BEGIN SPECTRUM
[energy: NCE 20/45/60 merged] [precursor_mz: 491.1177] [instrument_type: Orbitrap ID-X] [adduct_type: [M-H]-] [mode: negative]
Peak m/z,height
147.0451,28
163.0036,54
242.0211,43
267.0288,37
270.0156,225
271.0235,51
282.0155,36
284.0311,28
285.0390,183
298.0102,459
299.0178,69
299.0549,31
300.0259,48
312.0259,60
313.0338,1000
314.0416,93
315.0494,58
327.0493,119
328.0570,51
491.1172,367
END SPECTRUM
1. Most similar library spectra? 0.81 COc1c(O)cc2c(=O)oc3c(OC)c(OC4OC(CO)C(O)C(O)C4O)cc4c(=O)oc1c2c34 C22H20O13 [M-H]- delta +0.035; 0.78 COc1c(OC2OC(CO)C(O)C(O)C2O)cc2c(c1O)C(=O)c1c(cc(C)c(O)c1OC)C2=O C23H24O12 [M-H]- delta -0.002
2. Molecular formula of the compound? C23H24O12
3. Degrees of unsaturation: 12
4. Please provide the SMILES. COc1cc(-c2cc(=O)c3c(O)c(OC)c(OC4OC(CO)C(O)C(O)C4O)cc3o2)ccc1O
5. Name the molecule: jaceoside
6. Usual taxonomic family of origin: Asteraceae
